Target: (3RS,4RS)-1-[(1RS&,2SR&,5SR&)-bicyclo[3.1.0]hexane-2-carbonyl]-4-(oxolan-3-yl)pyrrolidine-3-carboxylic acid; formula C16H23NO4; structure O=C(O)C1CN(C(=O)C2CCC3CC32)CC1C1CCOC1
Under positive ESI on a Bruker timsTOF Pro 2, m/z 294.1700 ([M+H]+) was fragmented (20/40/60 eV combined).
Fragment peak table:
# W, ≤ 5 %
82.0661 [C5H8N+]	94.0661 [C6H8N+]	95.0866 [C7H11+]	96.0821 [C6H10N+]	97.0656 [C6H9O+]	120.0817 [C8H10N+]	166.0867 [C9H12NO2+]	169.0865 [C9H13O3+]	194.0821 [C10H12NO3+]
# M, 5–30 %
77.0397 [C6H5+]	91.0551 [C7H7+]	93.0705 [C7H9+]	109.0653 [C7H9O+]	124.0765 [C7H10NO+]	212.0923 [C10H14NO4+]
# S, > 30 %
79.0550 [C6H7+]	81.0706 [C6H9+]	168.1024 [C9H14NO2+]	186.1128 [C9H16NO3+]	294.1706 [C16H24NO4+]
